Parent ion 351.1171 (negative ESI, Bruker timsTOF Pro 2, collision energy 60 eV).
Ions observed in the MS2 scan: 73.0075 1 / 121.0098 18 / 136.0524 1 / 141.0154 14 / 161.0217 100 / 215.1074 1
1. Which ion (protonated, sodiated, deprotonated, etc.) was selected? [M+HCOO]-
2. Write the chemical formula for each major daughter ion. 161.0217 C7H4F3O-; 141.0154 C7H3F2O-; 121.0098 C7H2FO-
3. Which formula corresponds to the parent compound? C13H17F3N2O3
4. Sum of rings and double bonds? 5
5. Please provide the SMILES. CC(O)CNC(=O)NCCOc1ccc(C(F)(F)F)cc1
